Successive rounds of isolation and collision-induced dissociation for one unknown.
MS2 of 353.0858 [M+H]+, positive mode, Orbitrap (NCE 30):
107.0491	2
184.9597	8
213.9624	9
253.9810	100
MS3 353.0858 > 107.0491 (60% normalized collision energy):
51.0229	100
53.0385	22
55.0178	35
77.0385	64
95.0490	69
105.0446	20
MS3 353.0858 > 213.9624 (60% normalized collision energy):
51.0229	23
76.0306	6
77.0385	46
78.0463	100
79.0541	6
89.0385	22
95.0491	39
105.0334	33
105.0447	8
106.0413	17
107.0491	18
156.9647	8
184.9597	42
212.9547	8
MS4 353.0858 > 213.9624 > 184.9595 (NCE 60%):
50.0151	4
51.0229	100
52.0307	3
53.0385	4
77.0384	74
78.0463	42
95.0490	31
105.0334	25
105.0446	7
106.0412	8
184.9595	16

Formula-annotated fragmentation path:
C16H22BrN2O2+ -(C8H15N2)-> C8H7BrO2+ -(CHO)-> C7H6BrO+
Composition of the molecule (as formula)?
C16H21BrN2O2
Give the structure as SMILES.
COc1cc(CNC2CCCCC2)cc(Br)c1OCC#N
Structure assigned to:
{2-bromo-4-[(cyclohexylamino)methyl]-6-methoxyphenoxy}acetonitrile
